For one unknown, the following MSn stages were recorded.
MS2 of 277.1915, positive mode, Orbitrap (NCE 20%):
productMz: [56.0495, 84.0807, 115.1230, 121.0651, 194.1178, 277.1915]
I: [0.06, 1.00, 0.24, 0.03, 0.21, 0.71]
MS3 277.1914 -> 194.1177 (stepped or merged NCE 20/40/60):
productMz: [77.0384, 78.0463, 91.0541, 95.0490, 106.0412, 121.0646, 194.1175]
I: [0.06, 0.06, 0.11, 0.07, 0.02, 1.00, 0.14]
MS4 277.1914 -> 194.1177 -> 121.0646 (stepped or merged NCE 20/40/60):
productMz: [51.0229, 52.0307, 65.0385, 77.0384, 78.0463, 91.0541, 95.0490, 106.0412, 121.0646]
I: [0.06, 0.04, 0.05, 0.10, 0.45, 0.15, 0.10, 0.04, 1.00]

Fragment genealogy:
C16H25N2O2+ -(C5H9N)-> C11H16NO2+ -(C3H7NO)-> C8H9O+
- The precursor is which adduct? [M+H]+
- Determine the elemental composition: C16H24N2O2
- Translate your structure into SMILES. COc1ccc(CCC(=O)N(C)C2CCNCC2)cc1
